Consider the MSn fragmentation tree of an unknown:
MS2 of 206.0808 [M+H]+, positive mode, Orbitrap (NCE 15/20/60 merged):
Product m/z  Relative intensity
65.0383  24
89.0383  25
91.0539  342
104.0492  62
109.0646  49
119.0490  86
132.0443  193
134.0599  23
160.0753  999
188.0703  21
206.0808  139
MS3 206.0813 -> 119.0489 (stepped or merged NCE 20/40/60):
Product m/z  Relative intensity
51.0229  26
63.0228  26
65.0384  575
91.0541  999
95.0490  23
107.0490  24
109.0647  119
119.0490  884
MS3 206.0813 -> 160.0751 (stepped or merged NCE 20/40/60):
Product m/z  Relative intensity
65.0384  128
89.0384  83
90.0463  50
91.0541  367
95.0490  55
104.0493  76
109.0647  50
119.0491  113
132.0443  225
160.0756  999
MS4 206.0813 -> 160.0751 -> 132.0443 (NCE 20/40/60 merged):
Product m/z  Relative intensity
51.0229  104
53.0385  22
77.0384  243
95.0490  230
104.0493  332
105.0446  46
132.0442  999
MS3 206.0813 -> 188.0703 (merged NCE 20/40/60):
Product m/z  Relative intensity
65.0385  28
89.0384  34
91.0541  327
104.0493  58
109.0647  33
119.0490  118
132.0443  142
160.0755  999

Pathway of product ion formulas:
C11H12NO3+ -(C3H5NO2)-> C8H7O+
C11H12NO3+ -(CH2O2)-> C10H10NO+ -(C2H4)-> C8H6NO+
C11H12NO3+ -(H2O)-> C11H10NO2+
Question: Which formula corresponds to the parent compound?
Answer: C11H11NO3
Question: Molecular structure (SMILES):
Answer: OC(=O)C(C)N1Cc2ccccc2C1=O
